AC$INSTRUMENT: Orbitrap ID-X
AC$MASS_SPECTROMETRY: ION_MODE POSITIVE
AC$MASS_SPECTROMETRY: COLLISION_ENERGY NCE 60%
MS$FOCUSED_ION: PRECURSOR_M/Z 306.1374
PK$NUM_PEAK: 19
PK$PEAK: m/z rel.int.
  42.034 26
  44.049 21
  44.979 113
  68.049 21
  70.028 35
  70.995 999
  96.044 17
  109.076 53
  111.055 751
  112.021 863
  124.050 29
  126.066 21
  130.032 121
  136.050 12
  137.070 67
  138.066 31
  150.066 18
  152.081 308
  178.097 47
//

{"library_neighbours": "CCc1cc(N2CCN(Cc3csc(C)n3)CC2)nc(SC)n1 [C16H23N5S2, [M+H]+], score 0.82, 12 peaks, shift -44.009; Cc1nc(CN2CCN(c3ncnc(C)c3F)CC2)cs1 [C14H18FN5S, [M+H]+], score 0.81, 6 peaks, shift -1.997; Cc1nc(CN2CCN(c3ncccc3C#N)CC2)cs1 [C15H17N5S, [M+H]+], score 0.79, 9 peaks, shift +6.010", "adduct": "[M+H]+", "formula": "C14H19N5OS", "rdbe": "8", "smiles": "COc1cc(N2CCN(Cc3csc(C)n3)CC2)ncn1"}
